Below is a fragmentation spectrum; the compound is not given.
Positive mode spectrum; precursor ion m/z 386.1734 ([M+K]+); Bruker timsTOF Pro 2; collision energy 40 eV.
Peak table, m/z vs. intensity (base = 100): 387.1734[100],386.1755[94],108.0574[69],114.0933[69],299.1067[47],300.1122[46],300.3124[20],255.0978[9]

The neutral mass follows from [M+K]+ as 386.1734 - 38.9632 = 347.2102 Da.
Mass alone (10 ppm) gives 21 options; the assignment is C20H29NO4, error +1.7 ppm, RDBE 7.
Explaining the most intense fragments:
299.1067 C16H20KO3+, loss of morpholine (C4H9NO)
114.0933 C6H12NO+, loss of C14H17KO3
108.0574 C7H8O+, loss of C13H21KNO3
This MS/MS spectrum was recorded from CCOc1ccc(CCC(=O)N2CCOCC2C2CCCC2O)cc1, which has the formula C20H29NO4.
